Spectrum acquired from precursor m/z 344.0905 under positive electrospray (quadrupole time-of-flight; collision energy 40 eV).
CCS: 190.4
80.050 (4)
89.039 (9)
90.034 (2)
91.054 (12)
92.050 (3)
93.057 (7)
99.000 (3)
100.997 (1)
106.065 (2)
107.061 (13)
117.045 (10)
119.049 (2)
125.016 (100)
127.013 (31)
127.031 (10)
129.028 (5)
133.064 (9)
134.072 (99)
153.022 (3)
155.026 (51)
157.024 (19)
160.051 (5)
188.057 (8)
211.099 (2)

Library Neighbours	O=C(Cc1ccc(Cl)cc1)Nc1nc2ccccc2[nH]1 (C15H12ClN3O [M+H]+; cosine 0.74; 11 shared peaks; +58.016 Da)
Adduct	[M+H]+
Neutral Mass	343.0836
Candidate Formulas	C16H22ClNOS2 (+0.3 ppm), C16H14ClN5O2 (-1.1 ppm), C12H20Cl2FN3O3 (-9.8 ppm); 84 CHNOPSFCl formulas within 10 ppm
Formula	C16H14ClN5O2
Diagnostic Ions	125.016 = chlorobenzyl; 91.054 = benzyl/tropylium
Smiles	COc1ccc(Cl)cc1CC(=O)Nc1cccc(-n2cnnn2)c1
